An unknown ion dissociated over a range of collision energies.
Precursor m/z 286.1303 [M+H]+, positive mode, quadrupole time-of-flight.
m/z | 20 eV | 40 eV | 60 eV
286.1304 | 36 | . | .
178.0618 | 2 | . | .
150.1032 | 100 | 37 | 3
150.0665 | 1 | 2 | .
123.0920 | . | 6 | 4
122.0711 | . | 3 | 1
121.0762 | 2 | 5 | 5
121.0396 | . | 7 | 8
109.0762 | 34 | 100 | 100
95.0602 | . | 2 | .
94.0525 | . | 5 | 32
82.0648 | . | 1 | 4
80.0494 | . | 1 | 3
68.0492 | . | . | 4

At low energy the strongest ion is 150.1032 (C8H12N3+), but at high energy 109.0762 (C6H9N2+) outgrows it.
FRAGMENTS: 150.1032 C8H12N3+; 109.0762 C6H9N2+; 94.0525 C5H6N2+
FORMULA: C14H15N5O2
SMILES: Cn1cnc2c1CCN(Cc1nc(-c3ccoc3)no1)C2
